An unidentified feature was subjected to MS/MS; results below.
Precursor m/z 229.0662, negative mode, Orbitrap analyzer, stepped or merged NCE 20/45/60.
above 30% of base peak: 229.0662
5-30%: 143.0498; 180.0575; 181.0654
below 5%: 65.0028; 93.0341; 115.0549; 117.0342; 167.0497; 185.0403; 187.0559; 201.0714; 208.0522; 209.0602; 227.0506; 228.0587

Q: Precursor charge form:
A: [M-H]-
Q: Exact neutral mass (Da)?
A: 230.0743
Q: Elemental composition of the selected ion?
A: C14H10FO2-
Q: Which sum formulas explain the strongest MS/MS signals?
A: 209.0602 C14H9O2-, 181.0654 C13H9O-
Q: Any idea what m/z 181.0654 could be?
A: C13H9O-
Q: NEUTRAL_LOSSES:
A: FH (hydrogen fluoride) to 209.0602
Q: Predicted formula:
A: C14H11FO2
Q: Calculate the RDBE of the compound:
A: 9
Q: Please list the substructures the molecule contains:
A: phenol, benzene ring, aryl fluoride
Q: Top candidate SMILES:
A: Oc1ccc(C=Cc2cc(O)cc(F)c2)cc1
